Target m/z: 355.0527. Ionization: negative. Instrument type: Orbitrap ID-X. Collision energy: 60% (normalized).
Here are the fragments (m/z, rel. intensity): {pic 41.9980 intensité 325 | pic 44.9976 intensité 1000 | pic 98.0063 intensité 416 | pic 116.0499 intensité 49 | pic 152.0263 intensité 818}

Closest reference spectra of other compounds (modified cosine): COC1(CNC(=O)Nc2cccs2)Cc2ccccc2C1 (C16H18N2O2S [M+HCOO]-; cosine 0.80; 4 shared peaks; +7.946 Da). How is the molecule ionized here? [M+HCOO]-. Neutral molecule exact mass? 310.0543. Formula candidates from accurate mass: C11H18O6S2 (+0.1 ppm), C14H15ClN2O2S (+0.7 ppm), C9H18ClF2O5P (-1.1 ppm), C7H6F4N8O2 (-1.6 ppm), C11H13ClF2N2O4 (+4.2 ppm); 41 CHNOPSFCl formulas within 5 ppm. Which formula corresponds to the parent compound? C14H15ClN2O2S. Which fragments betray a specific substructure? 41.9980 = cyanate. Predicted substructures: methoxy; urea; benzene ring; thiophene; aryl chloride. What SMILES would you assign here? COC(CNC(=O)Nc1cccs1)c1ccccc1Cl.
